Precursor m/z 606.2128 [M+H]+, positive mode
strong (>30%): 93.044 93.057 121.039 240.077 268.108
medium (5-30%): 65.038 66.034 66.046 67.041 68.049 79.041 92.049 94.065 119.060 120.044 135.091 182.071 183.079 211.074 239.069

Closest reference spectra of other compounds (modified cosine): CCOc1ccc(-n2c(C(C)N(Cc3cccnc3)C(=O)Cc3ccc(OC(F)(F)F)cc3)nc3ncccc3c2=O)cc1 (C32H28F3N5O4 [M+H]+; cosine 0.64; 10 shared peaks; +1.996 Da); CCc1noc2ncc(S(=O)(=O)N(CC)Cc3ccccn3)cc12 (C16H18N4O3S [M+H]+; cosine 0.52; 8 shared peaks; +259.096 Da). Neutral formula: C32H27F4N5O3. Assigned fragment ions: 268.108 C15H14N3O2+; 240.077 C13H10N3O2+; 135.091 C8H11N2+; 120.044 C7H6NO+; 119.060 C7H7N2+; 94.065 C6H8N+; 92.049 C6H6N+; 65.038 C5H5+. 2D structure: Fc1ccc(CC(=O)N(Cc2cccnc2)C(C)c2nc3ncccc3c(=O)n2-c2ccc(OCC)cc2)cc1C(F)(F)F. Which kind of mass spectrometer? Orbitrap ID-X, MSn scans merged into one pseudo-MS2. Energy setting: merged NCE 20/30/40/60.
